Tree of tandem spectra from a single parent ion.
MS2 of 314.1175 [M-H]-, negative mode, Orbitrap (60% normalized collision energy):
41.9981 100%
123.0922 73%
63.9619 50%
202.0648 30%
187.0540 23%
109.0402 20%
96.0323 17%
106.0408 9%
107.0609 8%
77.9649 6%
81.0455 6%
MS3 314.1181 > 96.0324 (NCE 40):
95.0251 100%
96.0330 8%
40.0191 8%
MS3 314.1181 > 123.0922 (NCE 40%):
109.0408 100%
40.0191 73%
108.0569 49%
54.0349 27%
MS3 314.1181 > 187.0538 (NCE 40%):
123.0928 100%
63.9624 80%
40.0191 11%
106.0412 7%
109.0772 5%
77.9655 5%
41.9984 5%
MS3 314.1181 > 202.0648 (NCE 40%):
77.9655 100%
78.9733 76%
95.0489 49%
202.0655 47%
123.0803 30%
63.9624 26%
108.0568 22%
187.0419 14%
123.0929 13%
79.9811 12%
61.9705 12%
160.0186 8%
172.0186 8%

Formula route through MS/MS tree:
C13H20N3O4S- -(C6H9NO4S)-> C7H11N2-
C13H20N3O4S- -(C6H9NO2)-> C7H11N2O2S-
C13H20N3O4S- -(C6H8O2)-> C7H12N3O2S-
Q: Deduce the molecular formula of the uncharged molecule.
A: C13H21N3O4S
Q: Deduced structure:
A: N(C(=O)C1OCCC1C)S(=O)(=O)c1cn(C)c(C(C)C)n1
Q: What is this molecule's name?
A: rac-(2R,3S)-3-methyl-N-{[1-methyl-2-(propan-2-yl)-1H-imidazol-4-yl]sulfonyl}oxolane-2-carboxamide
